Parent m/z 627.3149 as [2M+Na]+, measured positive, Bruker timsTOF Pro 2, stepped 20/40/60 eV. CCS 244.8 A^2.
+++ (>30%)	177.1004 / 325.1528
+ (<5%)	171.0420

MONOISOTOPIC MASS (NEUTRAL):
302.1630
Formula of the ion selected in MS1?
C34H44N4NaO6+
Fragmentation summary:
325.1528 C17H22N2NaO3+, 177.1004 C8H14N2NaO+, 171.0420 C9H8NaO2+
Ion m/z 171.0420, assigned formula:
C9H8NaO2+
State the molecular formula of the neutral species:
C17H22N2O3
rdbe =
8
Predicted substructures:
amide, phenol, benzene ring, pyrrolidine
Output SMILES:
CCc1ccc(O)c(C(=O)N2CCCC2C(=O)NC2CC2)c1
